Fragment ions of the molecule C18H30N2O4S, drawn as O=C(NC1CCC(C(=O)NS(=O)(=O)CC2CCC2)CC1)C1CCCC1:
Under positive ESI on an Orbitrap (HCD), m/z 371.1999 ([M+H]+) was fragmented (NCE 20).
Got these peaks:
69.069=68 C5H9+ / 97.064=27 C6H9O+ / 126.091=1000 C7H12NO+ / 222.149=44 C13H20NO2+ / 233.076=20 / 257.132=33 C12H21N2O2S+ / 275.143=156 C12H23N2O3S+ / 371.200=42 C18H31N2O4S+
